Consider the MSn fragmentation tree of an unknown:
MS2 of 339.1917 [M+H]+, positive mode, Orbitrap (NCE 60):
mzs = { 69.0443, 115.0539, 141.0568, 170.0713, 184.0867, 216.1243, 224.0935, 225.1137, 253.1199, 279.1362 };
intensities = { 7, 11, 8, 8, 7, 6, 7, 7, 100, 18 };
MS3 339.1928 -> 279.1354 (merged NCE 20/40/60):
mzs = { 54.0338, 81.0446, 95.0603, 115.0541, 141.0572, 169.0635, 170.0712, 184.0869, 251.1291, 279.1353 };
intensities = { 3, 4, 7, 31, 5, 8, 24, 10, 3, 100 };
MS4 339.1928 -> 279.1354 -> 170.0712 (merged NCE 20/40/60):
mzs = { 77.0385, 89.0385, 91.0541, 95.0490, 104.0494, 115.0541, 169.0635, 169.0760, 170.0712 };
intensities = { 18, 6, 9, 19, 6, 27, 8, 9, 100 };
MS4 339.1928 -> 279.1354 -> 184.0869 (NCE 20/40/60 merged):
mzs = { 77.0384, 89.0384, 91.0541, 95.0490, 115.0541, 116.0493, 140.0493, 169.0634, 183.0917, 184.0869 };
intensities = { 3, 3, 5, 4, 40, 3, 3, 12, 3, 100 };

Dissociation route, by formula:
C18H23N6O+ -(C3H8O)-> C15H15N6+
1. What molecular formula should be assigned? C18H22N6O
2. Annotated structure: COC1CCN(c2nnc(-c3cc(-c4ccccc4)n[nH]3)n2C)CC1
